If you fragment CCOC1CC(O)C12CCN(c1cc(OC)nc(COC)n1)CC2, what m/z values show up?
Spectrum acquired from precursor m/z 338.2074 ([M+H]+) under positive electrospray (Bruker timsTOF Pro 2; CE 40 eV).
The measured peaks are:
112.0768 21 C6H10NO+
151.0754 20 C9H11O2+
152.0830 25 C7H10N3O+
182.0936 52 C8H12N3O2+
184.1342 13 C10H18NO2+
205.1219 10
216.1141 26 C12H14N3O+
234.1245 67 C12H16N3O2+
236.1396 12 C12H18N3O2+
248.1401 12 C13H18N3O2+
260.1396 9 C14H18N3O2+
262.1557 15 C14H20N3O2+
266.1507 100 C13H20N3O3+
292.1658 12 C15H22N3O3+
294.1823 32 C15H24N3O3+
338.2076 92 C17H28N3O4+
Collision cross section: 185.8
